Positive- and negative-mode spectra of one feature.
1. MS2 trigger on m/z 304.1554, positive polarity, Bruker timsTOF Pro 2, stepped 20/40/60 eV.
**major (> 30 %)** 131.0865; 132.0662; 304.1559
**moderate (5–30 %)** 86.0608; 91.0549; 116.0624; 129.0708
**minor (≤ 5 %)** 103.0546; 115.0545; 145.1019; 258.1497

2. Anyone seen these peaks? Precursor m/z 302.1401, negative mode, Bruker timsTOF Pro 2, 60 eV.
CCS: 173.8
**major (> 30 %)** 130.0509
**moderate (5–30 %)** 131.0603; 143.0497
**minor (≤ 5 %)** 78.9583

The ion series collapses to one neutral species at 303.1481 from 304.1554 as [M+H]+, 303.1474 from 302.1401 as [M-H]-.
FORMULA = C17H21NO4
FRAGMENTS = from the [M+H]+ precursor, 132.0662 C5H10NO3+, 131.0865 C10H11+, 116.0624 C9H8+, 91.0549 C7H7+, 86.0608 C4H8NO+
SMILES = O=C(O)C1CN(C(=O)CC2CCCc3ccccc32)CCO1
